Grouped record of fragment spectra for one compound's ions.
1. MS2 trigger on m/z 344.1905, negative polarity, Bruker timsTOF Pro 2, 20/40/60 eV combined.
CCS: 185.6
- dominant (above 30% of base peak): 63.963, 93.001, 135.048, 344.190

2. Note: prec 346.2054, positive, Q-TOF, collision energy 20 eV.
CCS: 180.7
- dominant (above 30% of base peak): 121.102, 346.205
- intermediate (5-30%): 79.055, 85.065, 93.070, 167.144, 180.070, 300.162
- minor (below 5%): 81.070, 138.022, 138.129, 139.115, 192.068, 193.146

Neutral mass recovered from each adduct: 345.1978 from 344.1905 as [M-H]-; 345.1981 from 346.2054 as [M+H]+.
1. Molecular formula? C17H31NO4S
2. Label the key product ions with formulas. from the [M-H]- precursor, 135.048 C5H11O2S-; 93.001 C2H5O2S-; 63.963 O2S-
3. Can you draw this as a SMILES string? CCOC1CC(NC(=O)C(C)S(=O)(=O)C(C)C)C12CCCCC2
